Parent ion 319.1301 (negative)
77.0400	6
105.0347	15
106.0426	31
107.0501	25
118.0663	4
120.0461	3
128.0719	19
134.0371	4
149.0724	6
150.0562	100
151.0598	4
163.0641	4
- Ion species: [M-H]-
- Based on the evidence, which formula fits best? C16H20N2O5
- Assigned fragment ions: 163.0641 C9H9NO2-, 150.0562 C8H8NO2-, 128.0719 C6H10NO2-, 118.0663 C8H8N-, 107.0501 C7H7O-, 106.0426 C7H6O-, 105.0347 C7H5O-, 77.0400 C6H5-
- Assigned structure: CC1(C(=O)O)CCN(C(=O)COc2ccc(CC(N)=O)cc2)C1
- MS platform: Bruker timsTOF Pro 2
- Which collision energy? 60 eV
- Collision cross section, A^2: 169.6
